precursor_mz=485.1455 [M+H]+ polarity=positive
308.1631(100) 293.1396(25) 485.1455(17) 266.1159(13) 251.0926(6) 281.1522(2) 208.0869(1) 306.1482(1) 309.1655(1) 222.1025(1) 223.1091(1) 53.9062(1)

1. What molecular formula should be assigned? C24H22F2N4O3S
2. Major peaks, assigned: 293.1396 C17H17N4O+
3. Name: 4-[5-(3,5-DIFLUOROBENZENESULFONAMIDO)-1-METHYL-1H-1,3-BENZODIAZOL-2-YL]-N-(PROPAN-2-YL)BENZAMIDE
4. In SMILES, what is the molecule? CC(C)NC(=O)c1ccc(-c2nc3cc(NS(=O)(=O)c4cc(F)cc(F)c4)ccc3n2C)cc1
5. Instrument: Orbitrap ID-X
6. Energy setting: stepped or merged NCE 20/45/60
